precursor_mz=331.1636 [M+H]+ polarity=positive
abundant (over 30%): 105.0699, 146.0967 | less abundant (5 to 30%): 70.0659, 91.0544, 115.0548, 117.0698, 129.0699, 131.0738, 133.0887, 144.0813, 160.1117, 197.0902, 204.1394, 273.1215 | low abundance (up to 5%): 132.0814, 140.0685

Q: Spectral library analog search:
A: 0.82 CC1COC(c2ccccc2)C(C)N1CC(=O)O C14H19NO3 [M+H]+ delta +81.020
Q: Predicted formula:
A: C16H21F3N2O2
Q: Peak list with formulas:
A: 146.0967 C10H12N+, 133.0887 C9H11N+, 129.0699 C10H9+, 105.0699 C8H9+, 70.0659 C4H8N+
Q: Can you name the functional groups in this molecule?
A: amide, tertiary amine, benzene ring, morpholine, trifluoromethyl
Q: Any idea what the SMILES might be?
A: C1OC(c2ccccc2)C(C)N(CC(=O)NCC(F)(F)F)C1C
Q: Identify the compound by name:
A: 2-(3,5-dimethyl-2-phenylmorpholin-4-yl)-N-(2,2,2-trifluoroethyl)acetamide
Q: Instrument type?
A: Bruker timsTOF Pro 2
Q: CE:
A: 40 eV
Q: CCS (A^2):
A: 175.5
